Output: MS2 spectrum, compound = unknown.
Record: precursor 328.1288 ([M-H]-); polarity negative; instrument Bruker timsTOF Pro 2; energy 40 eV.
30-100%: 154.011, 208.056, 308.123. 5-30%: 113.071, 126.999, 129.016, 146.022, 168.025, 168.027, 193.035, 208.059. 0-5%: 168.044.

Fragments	308.123 C15H16F2N3O2-; 193.035 C10H5F2NO-; 154.011 C7H2F2NO-; 146.022 C6H3F3N-; 113.071 C5H9N2O-
Neutral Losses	FH (hydrogen fluoride) to 308.123
Formula	C15H18F3N3O2
Smiles	CN(C)C(=O)N1CCC(C(=O)Nc2cc(F)c(F)cc2F)CC1
